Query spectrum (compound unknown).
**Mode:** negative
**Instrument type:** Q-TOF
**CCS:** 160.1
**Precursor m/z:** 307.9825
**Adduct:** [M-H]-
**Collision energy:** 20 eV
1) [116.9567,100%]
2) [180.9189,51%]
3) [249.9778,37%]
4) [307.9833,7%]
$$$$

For [M-H]- the neutral molecule weighs 307.9825 + 1.0073 = 308.9898.
Taking C10H12ClNO4S2 from the 65 candidates at 10 ppm (+0.5 ppm error, RDBE 5).
Taking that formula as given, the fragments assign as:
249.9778 C8H9ClNO2S2-, loss of C2H2O2
180.9189 C4H2ClO2S2-, loss of C6H9NO2
116.9567 C4H2ClS-, loss of C6H9NO4S
Bond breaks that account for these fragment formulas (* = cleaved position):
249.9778 *N(C1CCC1)S(=O)(=O)c1sccc1Cl
180.9189 *S(=O)(=O)c1sccc1Cl
116.9567 *c1sccc1Cl
Formula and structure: C10H12ClNO4S2; O=C(O)CN(C1CCC1)S(=O)(=O)c1sccc1Cl
